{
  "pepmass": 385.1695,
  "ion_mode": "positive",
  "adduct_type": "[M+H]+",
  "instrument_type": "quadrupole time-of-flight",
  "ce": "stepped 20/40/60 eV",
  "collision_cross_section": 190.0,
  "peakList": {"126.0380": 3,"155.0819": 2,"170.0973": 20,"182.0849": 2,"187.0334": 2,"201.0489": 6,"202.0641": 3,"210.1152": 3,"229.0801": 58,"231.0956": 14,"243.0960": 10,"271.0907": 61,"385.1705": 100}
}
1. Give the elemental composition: C20H24N4O2S
2. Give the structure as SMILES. O=C(CSc1nc2c(n1-c1ccccc1)CCCC2)NC1CCCNC1=O
